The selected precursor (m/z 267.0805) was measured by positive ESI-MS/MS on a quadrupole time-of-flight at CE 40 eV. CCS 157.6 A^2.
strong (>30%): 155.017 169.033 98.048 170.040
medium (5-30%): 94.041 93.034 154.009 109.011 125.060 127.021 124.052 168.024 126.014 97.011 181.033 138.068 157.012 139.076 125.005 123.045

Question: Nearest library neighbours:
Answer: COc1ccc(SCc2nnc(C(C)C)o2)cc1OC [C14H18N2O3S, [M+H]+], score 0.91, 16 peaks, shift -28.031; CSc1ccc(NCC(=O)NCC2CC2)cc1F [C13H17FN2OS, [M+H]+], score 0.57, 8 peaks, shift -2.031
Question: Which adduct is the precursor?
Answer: [M+H]+
Question: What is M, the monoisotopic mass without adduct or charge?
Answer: 266.0725
Question: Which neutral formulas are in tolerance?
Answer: C12H14N2O3S (+2.7 ppm), C10H16FO5P (+4.8 ppm), C7H15ClN6OS (+5.9 ppm), C14H15ClO3 (+8.5 ppm), C12H17ClF2S (+9.3 ppm); 32 CHNOPSFCl formulas within 10 ppm
Question: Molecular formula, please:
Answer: C12H14N2O3S
Question: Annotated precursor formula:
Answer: C12H15N2O3S+
Question: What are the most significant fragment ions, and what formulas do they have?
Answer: 169.033 C8H9O2S+; 155.017 C7H7O2S+; 98.048 C4H6N2O+
Question: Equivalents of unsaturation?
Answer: 7
Question: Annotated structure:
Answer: COc1ccc(SCc2nnc(C)o2)cc1OC
